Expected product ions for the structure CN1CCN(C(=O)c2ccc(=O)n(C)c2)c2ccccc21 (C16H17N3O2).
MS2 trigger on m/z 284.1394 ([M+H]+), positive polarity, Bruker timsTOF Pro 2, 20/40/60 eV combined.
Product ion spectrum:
STRONG (> 30 %) | 284.1398 [C16H18N3O2+],136.0402 [C7H6NO2+]
MEDIUM (5–30 %) | 138.0558 [C7H8NO2+],109.0529 [C6H7NO+],147.0922 [C9H11N2+],268.1086 [C15H14N3O2+],131.0614 [C8H7N2+],133.0767 [C8H9N2+],80.0498 [C5H6N+],148.0995 [C9H12N2+],146.0840 [C9H10N2+],132.0686 [C8H8N2+]
WEAK (≤ 5 %) | 108.0449 [C6H6NO+],282.1231,95.0133,145.0768 [C9H9N2+]
